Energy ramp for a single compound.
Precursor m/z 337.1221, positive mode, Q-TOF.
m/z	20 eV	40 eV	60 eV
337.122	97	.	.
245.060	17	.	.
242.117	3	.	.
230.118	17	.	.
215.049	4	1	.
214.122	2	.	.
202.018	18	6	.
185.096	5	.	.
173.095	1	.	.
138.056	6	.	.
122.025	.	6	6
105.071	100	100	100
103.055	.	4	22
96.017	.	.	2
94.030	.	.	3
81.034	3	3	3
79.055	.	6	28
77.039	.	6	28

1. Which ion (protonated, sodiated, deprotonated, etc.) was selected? [M+H]+
2. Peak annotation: 245.060 C9H13N2O4S+, 230.118 C14H16NO2+, 202.018 C7H8NO4S+, 105.071 C8H9+, 103.055 C8H7+, 79.055 C6H7+, 77.039 C6H5+
3. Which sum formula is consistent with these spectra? C16H20N2O4S
4. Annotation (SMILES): Cc1ccccc1CN(C)C(=O)c1ccc(CNS(C)(=O)=O)o1
